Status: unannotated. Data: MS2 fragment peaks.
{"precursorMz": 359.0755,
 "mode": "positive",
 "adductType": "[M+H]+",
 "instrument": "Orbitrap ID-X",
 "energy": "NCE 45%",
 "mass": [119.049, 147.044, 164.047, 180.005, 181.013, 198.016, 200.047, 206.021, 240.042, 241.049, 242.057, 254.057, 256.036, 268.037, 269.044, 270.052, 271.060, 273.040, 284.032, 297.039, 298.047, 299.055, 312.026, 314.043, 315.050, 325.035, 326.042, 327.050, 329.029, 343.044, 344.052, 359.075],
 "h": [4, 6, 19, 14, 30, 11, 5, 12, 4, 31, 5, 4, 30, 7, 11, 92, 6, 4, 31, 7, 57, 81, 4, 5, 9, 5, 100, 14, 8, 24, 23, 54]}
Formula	C18H14O8
Groups	phenol, methoxy, benzene ring
Name	Dichotomitin
Smiles	COc1cc(-c2coc3cc4c(c(O)c3c2=O)OCO4)cc(O)c1OC
Main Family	Iridaceae
